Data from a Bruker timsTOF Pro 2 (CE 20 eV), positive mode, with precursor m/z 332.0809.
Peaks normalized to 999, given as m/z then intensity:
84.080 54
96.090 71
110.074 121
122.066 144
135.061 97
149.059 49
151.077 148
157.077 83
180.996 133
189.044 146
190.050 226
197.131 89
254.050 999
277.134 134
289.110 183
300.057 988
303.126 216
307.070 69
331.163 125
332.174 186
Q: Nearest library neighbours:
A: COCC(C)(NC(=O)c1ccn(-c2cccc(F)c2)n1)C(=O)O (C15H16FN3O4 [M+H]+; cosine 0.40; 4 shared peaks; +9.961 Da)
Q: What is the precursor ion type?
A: [M+H]+
Q: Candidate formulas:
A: C12H15F2N5S2 (-0.2 ppm), C8H12F3N5O6 (-1.0 ppm), C13H17NO7S (+3.2 ppm), C14H11ClFN7 (-3.7 ppm), C11H15Cl2N7O (+6.4 ppm); 76 CHNOPSFCl formulas within 10 ppm
Q: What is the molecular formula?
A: C13H17NO7S
Q: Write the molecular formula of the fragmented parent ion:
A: C13H18NO7S+
Q: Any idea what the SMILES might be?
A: COC(=O)c1cccc(S(=O)(=O)NCC(C)(O)C(=O)O)c1C
Q: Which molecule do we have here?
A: 2-hydroxy-3-[3-(methoxycarbonyl)-2-methylbenzenesulfonamido]-2-methylpropanoic acid
